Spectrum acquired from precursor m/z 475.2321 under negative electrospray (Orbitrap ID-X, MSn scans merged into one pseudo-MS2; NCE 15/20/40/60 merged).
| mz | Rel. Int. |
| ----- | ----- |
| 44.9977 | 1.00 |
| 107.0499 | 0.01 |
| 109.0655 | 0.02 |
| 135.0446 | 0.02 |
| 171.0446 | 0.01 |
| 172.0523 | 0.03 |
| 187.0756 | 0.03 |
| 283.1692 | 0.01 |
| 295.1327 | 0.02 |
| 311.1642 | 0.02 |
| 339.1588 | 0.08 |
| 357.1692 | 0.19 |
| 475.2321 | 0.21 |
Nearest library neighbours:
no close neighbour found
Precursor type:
[M+HCOO]-
Top-ranked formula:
C25H34O6
Any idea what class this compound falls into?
Lipids and lipid-like molecules > Steroids and steroid derivatives > Hydroxysteroids
Structure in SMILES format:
CCCC1OC2CC3C4CCC5=CC(=O)C=CC5(C)C4C(O)CC3(C)C2(C(=O)CO)O1
Which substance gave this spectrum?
budesonide
